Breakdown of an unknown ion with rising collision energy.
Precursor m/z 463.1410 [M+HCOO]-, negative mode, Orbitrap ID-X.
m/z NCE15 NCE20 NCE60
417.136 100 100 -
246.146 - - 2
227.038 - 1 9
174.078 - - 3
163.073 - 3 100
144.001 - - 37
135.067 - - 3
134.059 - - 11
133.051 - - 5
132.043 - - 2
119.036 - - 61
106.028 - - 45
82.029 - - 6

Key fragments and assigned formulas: 417.136 C18H19ClFN8O-, 119.036 C5H3N4-
So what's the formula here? C18H20ClFN8O
What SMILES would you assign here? CCn1nnc2c(N3CCN(CC(=O)Nc4ccc(F)c(Cl)c4)CC3)ncnc21
